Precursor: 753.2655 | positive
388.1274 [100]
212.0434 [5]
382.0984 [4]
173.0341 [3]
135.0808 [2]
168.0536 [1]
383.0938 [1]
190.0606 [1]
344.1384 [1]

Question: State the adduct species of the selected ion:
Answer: [2M+Na]+
Question: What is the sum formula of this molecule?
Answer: C20H19N3O4
Question: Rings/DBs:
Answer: 13
Question: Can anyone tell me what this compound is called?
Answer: methyl 3-(4-methylphenyl)-3-({4-oxo-4H-pyrido[1,2-a]pyrimidin-3-yl}formamido)propanoate
Question: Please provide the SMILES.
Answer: COC(=O)CC(NC(=O)c1cnc2ccccn2c1=O)c1ccc(C)cc1
Question: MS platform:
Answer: Bruker timsTOF Pro 2
Question: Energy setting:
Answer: 60 eV
Question: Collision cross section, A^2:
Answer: 278.2
